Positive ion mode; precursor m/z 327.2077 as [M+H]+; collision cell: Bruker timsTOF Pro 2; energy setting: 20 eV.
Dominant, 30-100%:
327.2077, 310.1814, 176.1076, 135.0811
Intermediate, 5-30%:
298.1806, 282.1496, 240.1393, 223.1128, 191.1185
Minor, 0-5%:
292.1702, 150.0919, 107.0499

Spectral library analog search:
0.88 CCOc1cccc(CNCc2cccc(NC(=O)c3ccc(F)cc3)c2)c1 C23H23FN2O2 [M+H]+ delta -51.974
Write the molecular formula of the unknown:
C20H26N2O2
Note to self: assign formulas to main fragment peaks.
310.1814 C20H24NO2+, 240.1393 C16H18NO+, 223.1128 C16H15O+, 176.1076 C11H14NO+, 135.0811 C9H11O+
Does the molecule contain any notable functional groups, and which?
amide, secondary amine, benzene ring
Structure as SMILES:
CCOc1cccc(CNCc2cccc(NC(=O)C(C)C)c2)c1
